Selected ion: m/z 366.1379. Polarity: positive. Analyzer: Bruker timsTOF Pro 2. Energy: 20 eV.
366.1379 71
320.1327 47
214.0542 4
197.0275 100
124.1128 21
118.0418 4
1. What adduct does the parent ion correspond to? [M+H]+
2. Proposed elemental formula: C18H23NO5S
3. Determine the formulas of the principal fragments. 320.1327 C17H22NO3S+, 214.0542 C9H12NO3S+, 197.0275 C9H9O3S+, 124.1128 C8H14N+, 118.0418 C8H6O+
4. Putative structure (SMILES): CS(=O)(=O)Cc1ccc(C(=O)N2C(C(=O)O)CC3CCCCC32)cc1
5. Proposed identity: 1-[4-(methanesulfonylmethyl)benzoyl]-octahydro-1H-indole-2-carboxylic acid
